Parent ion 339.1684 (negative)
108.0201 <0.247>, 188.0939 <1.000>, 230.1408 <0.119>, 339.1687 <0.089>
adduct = [M-H]-
neutral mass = 340.1760
formula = C16H20N8O
rdbe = 11
groups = urea, imidazole, pyrazole, pyrimidine
smiles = Cc1cc(C)nc(-n2nccc2NC(=O)NCCCn2ccnc2)n1
name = 3-[1-(4,6-dimethylpyrimidin-2-yl)-1H-pyrazol-5-yl]-1-[3-(1H-imidazol-1-yl)propyl]urea
instrument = Bruker timsTOF Pro 2
collision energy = 20 eV
ccs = 197.1
